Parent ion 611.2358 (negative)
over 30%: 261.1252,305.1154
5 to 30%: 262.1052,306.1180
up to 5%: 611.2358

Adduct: [2M-H]-
Formula: C15H18N2O5
Fragments: 305.1154 C15H17N2O5-; 261.1252 C14H17N2O3-
Rdbe: 8
Smiles: O=C(O)c1cccc(C(=O)NC2CCOC3(CCOC3)C2)n1
Instrument: Bruker timsTOF Pro 2
Collision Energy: 20/40/60 eV combined
Ccs: 249.3
